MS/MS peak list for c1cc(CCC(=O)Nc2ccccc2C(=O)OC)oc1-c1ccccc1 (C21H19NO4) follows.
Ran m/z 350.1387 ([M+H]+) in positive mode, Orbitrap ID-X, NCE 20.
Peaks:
318.112 ... 11 = C20H16NO3+
157.065 ... 100 = C11H9O+
152.071 ... 56 = C8H10NO2+
120.044 ... 29 = C7H6NO+
